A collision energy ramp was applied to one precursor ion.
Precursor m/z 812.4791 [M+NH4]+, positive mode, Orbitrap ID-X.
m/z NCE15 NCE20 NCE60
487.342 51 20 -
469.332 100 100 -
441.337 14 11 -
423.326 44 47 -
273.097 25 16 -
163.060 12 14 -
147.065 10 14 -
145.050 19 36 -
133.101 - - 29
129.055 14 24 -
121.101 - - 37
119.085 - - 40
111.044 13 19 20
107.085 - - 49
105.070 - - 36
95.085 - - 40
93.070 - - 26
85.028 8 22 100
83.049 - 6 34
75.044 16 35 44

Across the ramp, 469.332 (C30H45O4+) is the base peak at the low end and 85.028 (C4H5O2+) at the high end.
1. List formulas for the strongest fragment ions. 487.342 C30H47O5+; 469.332 C30H45O4+; 441.337 C29H45O3+; 423.326 C29H43O2+; 273.097 C12H17O7+; 163.060 C6H11O5+; 147.065 C6H11O4+; 145.050 C6H9O4+
2. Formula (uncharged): C42H66O14
3. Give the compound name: Quinovic acid glycoside 2
4. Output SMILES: CC12CCC(OC3OC(C)C(O)C(OC4OC(CO)C(O)C(O)C4O)C3O)C(C)(C)C1CCC1(C)C2CC=C2C3C(C)C(C)CCC3(C(=O)O)CCC21C(=O)O
